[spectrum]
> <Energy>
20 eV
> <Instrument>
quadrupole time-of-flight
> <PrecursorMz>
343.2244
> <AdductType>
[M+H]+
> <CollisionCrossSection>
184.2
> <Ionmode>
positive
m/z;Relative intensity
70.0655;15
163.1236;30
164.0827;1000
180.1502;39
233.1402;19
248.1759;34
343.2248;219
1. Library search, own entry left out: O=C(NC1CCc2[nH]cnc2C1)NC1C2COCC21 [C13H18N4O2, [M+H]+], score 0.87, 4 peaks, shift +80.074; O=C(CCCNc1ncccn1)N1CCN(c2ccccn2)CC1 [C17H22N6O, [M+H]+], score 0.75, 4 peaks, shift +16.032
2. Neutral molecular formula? C18H26N6O
3. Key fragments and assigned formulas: 248.1759 C14H22N3O+, 180.1502 C10H18N3+, 164.0827 C8H10N3O+
4. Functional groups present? amide; pyrrolidine; pyrazole; pyrimidine
5. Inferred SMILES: Cc1nn(C)c(C)c1C1CCCN1C(=O)CCCNc1ncccn1
